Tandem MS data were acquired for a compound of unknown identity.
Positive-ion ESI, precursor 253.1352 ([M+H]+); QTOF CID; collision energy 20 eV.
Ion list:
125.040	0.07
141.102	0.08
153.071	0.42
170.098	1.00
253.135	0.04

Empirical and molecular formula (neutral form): C13H17FN2O2. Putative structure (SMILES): C=CCNC(=O)NC(C)COc1ccccc1F.
